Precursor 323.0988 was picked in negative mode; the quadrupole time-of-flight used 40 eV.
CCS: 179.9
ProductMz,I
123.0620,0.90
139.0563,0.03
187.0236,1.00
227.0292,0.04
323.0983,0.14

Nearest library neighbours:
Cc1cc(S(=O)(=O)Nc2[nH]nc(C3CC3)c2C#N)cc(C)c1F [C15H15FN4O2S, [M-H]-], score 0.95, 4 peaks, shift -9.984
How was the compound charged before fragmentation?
[M-H]-
From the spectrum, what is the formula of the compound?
C14H17FN4O2S
Annotate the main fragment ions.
187.0236 C8H8FO2S-, 123.0620 C8H8F-
Unsaturation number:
8
2D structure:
Cc1cc(S(=O)(=O)Nc2nc3n(n2)CCCC3)cc(C)c1F
So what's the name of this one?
4-fluoro-3,5-dimethyl-N-{5H,6H,7H,8H-[1,2,4]triazolo[1,5-a]pyridin-2-yl}benzene-1-sulfonamide
